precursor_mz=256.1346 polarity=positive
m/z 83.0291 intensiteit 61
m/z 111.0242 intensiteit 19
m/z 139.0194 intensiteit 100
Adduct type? [M+H]+. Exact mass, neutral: 255.1271. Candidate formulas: C13H18FNO3 (+1.0 ppm), C8H19ClFN5O (+4.3 ppm), C8H21N3O4S (+8.0 ppm); 15 CHNOPSFCl formulas within 10 ppm. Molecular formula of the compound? C13H18FNO3. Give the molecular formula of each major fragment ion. 139.0194 C7H4FO2+, 111.0242 C6H4FO+, 83.0291 C5H4F+. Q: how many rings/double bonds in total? 5. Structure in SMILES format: CC(C)C(O)CCNC(=O)c1c(O)cccc1F. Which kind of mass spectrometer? Bruker timsTOF Pro 2. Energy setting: 60 eV. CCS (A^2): 155.9.
